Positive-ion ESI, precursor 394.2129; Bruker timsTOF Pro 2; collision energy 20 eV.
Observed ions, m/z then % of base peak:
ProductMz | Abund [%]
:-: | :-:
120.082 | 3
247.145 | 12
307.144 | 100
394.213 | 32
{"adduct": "[M+H]+", "formula": "C23H27N3O3", "fragments": "307.144 C19H19N2O2+, 247.145 C14H19N2O2+, 120.082 C8H10N+", "smiles": "Cc1ccc(N2CCC(Nc3cccc(C(=O)N4CCOCC4)c3C)C2=O)cc1", "name": "3-{[2-methyl-3-(morpholine-4-carbonyl)phenyl]amino}-1-(4-methylphenyl)pyrrolidin-2-one"}
